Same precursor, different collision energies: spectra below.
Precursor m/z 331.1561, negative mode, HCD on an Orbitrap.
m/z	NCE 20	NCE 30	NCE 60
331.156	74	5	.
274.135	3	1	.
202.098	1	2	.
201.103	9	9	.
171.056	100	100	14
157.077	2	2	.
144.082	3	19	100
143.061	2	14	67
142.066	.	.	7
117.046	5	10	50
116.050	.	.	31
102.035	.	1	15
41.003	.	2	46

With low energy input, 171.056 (C10H7N2O-) is the prominent product ion; with high energy input, 144.082 (C10H10N-) is.
Which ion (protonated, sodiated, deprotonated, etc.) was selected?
[M-H]-
Composition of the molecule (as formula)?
C20H20N4O
Give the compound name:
N-[1-(3-cyanophenyl)ethyl]-3-(1H-indazol-3-yl)-N-methylpropanamide
Q: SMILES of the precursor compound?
CC(c1cccc(C#N)c1)N(C)C(=O)CCc1[nH]nc2ccccc12
